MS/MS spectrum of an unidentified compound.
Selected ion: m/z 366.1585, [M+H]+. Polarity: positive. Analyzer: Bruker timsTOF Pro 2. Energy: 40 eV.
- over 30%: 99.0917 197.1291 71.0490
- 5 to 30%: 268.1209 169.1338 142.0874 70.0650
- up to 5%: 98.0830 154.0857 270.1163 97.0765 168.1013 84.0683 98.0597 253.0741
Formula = C18H24ClN3O3
Groups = amide, tertiary amine, benzene ring, piperazine, aryl chloride
Smiles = Cc1ccc(Cl)cc1NC(=O)CN1CCN(C(=O)C2CCCO2)CC1
